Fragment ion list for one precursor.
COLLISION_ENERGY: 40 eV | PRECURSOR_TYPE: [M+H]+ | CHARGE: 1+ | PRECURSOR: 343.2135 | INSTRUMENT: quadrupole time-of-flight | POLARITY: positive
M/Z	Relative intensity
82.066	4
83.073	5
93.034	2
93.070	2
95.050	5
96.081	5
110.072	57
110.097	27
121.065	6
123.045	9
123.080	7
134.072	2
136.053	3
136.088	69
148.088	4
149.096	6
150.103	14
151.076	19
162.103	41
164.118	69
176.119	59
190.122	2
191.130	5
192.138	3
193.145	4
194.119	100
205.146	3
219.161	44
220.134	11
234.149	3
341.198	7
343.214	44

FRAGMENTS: 194.119 C11H16NO2+; 164.118 C9H14N3+; 136.088 C7H10N3+
FORMULA: C19H26N4O2
SMILES: c1(OC)ccccc1OCCN1CCCC(c2nnc3n2CCC3)C1
